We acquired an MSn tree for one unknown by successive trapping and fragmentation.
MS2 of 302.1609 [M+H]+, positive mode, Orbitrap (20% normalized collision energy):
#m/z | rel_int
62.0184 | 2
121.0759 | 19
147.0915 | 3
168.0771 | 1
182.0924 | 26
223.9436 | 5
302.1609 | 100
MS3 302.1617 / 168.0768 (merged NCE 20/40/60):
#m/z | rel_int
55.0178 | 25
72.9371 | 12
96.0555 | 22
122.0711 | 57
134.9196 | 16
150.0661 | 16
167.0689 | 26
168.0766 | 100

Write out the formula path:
C15H20N5O2+, minus C8H10N2 gives C7H10N3O2+
- Formula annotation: C15H19N5O2
- Structure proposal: C1CN(c2ccccn2)CCN1c1nc(=O)cc(COC)[nH]1
